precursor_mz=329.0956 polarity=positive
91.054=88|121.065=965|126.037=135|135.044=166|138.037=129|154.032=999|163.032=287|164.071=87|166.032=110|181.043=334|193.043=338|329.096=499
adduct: [M+H]+
neutral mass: 328.0882
candidate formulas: C15H10F2N6O (-0.3 ppm), C17H16N2O3S (+0.5 ppm), C11H22Cl2N4OS (-2.5 ppm); 39 CHNOPSFCl formulas within 5 ppm
formula: C17H16N2O3S
groups: ketone; methoxy; benzene ring; thiophene; pyrimidine
smiles: COc1cccc(C(=O)Cn2cnc3sc(C)c(C)c3c2=O)c1
instrument: Orbitrap ID-X
collision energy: NCE 45%
